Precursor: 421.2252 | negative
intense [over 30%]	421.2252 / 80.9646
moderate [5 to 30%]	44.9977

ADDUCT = [M-H]-
FORMULA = C20H38O7S
GROUPS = ester; sulfonic acid
SMILES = CCCCC(CC)COC(=O)CC(C(=O)OCC(CC)CCCC)S(=O)(=O)O
NAME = Docusate
INSTRUMENT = Orbitrap ID-X, MSn scans merged into one pseudo-MS2
COLLISION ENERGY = merged NCE 20/30/40/60
